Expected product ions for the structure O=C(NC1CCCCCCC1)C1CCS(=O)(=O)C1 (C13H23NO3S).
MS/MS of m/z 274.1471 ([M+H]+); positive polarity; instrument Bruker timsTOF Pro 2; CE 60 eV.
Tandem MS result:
129.0020;51 = C5H5O2S+,101.0056;23 = C4H5OS+,85.0105;54,81.0332;26 = C5H5O+,73.0107;21 = C3H5S+,69.0697;100 = C5H9+,67.0552;16 = C5H7+
Ion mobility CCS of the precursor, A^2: 167.5
